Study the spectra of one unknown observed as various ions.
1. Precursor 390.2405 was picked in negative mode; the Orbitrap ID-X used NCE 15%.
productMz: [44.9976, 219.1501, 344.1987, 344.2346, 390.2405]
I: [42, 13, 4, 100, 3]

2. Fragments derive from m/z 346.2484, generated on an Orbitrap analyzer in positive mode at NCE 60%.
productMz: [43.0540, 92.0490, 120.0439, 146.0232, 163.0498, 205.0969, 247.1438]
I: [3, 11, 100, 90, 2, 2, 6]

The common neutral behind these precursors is 345.2423 from 390.2405 as [M+HCOO]-, 345.2411 from 346.2484 as [M+H]+.
Formula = C20H31N3O2
Fragments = from the [M+HCOO]- precursor, 344.2346 C20H30N3O2-; 219.1501 C13H19N2O-
Smiles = CCCN(CCC)C(=O)c1ccc(NC(=O)NC2CCCCC2)cc1
